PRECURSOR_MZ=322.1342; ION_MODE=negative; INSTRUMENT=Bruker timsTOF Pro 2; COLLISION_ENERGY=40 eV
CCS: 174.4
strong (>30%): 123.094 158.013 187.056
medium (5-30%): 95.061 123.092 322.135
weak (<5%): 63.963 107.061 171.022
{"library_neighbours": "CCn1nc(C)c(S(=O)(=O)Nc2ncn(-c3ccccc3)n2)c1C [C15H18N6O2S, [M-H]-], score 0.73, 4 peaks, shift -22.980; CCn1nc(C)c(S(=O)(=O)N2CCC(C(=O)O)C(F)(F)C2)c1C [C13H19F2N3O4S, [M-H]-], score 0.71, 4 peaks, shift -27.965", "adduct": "[M-H]-", "neutral_mass": "323.1416", "candidate_formulas": "C14H21N5O2S (-0.4 ppm), C22H17N3 (-2.4 ppm), C12H26N3O3PS (-5.5 ppm), C14H26FNO2S2 (+8.0 ppm); 34 CHNOPSFCl formulas within 10 ppm", "formula": "C14H21N5O2S", "fragments": "187.056 C7H11N2O2S-, 123.092 C7H11N2-, 107.061 C6H7N2-, 95.061 C5H7N2-, 63.963 O2S-", "smiles": "CCn1nc(C)c(S(=O)(=O)Nc2cccnc2N(C)C)c1C", "name": "N-[2-(dimethylamino)pyridin-3-yl]-1-ethyl-3,5-dimethyl-1H-pyrazole-4-sulfonamide"}
